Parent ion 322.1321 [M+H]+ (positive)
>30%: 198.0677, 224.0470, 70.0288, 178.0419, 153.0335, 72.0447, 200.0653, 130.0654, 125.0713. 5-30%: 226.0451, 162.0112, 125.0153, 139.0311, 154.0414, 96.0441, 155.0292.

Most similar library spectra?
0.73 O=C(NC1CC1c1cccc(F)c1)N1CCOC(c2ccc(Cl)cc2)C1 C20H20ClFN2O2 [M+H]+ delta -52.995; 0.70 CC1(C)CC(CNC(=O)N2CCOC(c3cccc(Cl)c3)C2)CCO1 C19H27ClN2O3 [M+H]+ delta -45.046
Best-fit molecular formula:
C16H20ClN3O2
Major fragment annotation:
224.0470 C11H11ClNO2+, 198.0677 C10H13ClNO+, 178.0419 C10H9ClN+, 72.0447 C3H6NO+, 70.0288 C3H4NO+
Which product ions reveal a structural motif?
125.0153 = chlorobenzyl
Give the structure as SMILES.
O=C(NC1C2CNCC21)N1CCOC(c2ccc(Cl)cc2)C1
Common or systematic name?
(2S)-N-[(1R,5S,6R)-3-azabicyclo[3.1.0]hexan-6-yl]-2-(4-chlorophenyl)morpholine-4-carboxamide
Which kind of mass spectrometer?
Bruker timsTOF Pro 2
Which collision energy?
40 eV
Collision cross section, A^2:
183.5
